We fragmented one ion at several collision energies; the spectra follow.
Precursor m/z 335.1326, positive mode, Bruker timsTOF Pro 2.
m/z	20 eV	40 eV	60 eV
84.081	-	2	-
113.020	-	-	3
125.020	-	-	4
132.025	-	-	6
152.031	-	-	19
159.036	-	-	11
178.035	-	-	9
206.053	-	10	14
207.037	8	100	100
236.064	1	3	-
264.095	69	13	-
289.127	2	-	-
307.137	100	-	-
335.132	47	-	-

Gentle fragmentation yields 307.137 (C15H17F2N4O+) as the main ion, while stronger fragmentation makes 207.037 (C10H5F2N2O+) the main ion.
Q: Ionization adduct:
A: [M+H]+
Q: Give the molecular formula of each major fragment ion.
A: 307.137 C15H17F2N4O+; 264.095 C13H12F2N3O+; 207.037 C10H5F2N2O+; 206.053 C10H6F2N3+
Q: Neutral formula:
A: C16H16F2N4O2
Q: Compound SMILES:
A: CC1C(=O)NCCCN1C(=O)c1ccn(-c2cc(F)cc(F)c2)n1
